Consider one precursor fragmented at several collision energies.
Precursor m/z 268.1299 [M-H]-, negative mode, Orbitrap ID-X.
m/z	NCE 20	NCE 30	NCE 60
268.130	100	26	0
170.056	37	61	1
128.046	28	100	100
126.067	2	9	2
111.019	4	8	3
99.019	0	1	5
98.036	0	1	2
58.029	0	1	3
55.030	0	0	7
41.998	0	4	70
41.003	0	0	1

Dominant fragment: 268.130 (C12H18N3O4-) at low energy, 128.046 (C4H6N3O2-) at high energy.
Q: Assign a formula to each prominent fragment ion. 170.056 C6H8N3O3-, 128.046 C4H6N3O2-, 41.998 CNO-
What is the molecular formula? C12H19N3O4
Structure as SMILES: O=C(CC1(O)CCCCC1)NCCc1nc(=O)o[nH]1
